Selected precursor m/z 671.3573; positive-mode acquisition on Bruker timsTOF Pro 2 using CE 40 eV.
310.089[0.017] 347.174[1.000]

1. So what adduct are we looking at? [2M+Na]+
2. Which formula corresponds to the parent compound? C20H24N2O2
